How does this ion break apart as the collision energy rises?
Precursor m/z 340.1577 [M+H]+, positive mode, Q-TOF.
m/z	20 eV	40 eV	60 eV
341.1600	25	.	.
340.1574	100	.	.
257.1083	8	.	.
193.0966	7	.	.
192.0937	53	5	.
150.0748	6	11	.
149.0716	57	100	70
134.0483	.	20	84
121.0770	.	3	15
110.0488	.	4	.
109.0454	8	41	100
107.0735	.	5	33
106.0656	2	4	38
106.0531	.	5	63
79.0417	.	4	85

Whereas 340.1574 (C18H19FN5O+) is the most intense fragment under gentle conditions, 109.0454 (C7H6F+) prevails under harsh ones.
Major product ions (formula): 192.0937 C10H11FN3+; 149.0716 C8H9N2O+; 109.0454 C7H6F+; 106.0656 C7H8N+. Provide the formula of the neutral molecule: C18H18FN5O. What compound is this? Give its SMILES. CC(NC(=O)Nc1ccnn1Cc1ccccc1F)c1ccncc1.
